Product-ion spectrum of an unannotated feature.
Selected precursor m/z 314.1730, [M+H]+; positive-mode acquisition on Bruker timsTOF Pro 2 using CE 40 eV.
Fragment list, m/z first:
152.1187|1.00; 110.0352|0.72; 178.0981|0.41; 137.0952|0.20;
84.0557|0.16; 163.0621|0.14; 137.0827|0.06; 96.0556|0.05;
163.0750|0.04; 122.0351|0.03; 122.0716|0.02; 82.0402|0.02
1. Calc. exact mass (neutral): 313.1651
2. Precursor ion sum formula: C15H20N7O+
3. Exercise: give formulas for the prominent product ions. 178.0981 C9H12N3O+; 152.1187 C8H14N3+; 110.0352 C4H4N3O+
4. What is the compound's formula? C15H19N7O
5. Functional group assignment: nitrile, urea, pyrazole
6. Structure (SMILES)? c1cc(NC(=O)Nc2ccc(C(C)(C)C)nn2)nn1CCC#N
7. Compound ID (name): 1-(6-tert-butylpyridazin-3-yl)-3-[1-(2-cyanoethyl)-1H-pyrazol-3-yl]urea
